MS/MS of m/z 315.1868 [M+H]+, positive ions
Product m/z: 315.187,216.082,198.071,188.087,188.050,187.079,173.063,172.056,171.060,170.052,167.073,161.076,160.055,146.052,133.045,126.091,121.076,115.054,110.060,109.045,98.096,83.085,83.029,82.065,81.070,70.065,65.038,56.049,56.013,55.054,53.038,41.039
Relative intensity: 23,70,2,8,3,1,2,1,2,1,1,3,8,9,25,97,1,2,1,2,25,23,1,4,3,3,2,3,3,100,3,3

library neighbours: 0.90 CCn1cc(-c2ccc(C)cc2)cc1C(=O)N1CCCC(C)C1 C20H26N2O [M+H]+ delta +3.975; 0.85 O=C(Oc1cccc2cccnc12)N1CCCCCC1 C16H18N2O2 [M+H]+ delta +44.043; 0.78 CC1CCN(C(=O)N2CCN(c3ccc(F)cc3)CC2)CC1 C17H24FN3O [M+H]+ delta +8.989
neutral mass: 314.1794
formula: C19H23FN2O
precursor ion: C19H24FN2O+
fragments: 216.082 C13H11FNO+; 188.087 C12H11FN+; 160.055 C10H7FN+; 126.091 C7H12NO+; 98.096 C6H12N+; 83.085 C6H11+; 82.065 C5H8N+; 55.054 C4H7+
name: 1-[1-ETHYL-4-(4-FLUOROPHENYL)-1H-PYRROLE-2-CARBONYL]AZEPANE
smiles: CCn1cc(-c2ccc(F)cc2)cc1C(=O)N1CCCCCC1
instrument: Orbitrap ID-X, MSn scans merged into one pseudo-MS2
collision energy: NCE 20/30/40/60 merged
